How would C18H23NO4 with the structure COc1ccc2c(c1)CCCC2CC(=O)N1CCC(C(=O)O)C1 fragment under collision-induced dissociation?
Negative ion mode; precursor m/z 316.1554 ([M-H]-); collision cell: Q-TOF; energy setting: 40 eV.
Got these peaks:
# high (>30%)
114.056 [C5H8NO2-] / 159.082 [C11H11O-] / 218.119 [C13H16NO2-]
# mid (5-30%)
272.167 [C17H22NO2-]
# low (<5%)
186.068 [C12H10O2-] / 201.091 [C13H13O2-] / 203.094 [C12H13NO2-]
